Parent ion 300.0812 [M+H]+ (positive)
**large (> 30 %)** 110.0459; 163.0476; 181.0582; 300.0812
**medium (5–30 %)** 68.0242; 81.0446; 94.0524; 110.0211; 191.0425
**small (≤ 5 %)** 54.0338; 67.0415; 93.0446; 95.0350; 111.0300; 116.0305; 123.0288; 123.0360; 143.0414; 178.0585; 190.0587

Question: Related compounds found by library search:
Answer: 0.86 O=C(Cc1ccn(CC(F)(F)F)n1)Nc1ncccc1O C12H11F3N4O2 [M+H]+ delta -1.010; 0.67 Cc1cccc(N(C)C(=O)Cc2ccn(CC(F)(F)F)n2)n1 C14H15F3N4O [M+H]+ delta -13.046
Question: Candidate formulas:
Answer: C10H16F3N3S2 (+0.5 ppm), C10H8F3N7O (-1.1 ppm), C9H12F3N3O5 (+3.4 ppm), C15H13N3O2S (+3.6 ppm), C14H15ClFNO3 (+4.9 ppm); 25 CHNOPSFCl formulas within 5 ppm
Question: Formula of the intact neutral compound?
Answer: C10H8F3N7O
Question: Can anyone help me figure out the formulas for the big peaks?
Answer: 163.0476 C6H6F3N2+; 110.0459 C3H4N5+; 68.0242 C2H2N3+
Question: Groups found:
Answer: pyrazole, trifluoromethyl
Question: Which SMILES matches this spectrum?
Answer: FC(F)(F)Cn1ccc(Cc2nc(-c3ncn[nH]3)no2)n1
Question: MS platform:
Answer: Orbitrap ID-X
Question: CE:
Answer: NCE 20/30/60 merged
